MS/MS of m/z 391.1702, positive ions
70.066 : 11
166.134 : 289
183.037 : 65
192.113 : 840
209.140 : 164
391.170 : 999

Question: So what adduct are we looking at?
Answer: [M+H]+
Question: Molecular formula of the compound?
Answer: C20H24ClFN4O
Question: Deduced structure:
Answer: Cn1nccc1C1CCCN(C(=O)NCC2(c3ccc(F)cc3Cl)CC2)C1
Question: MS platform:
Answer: Bruker timsTOF Pro 2
Question: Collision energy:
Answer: 20 eV
Question: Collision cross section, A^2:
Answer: 187.2
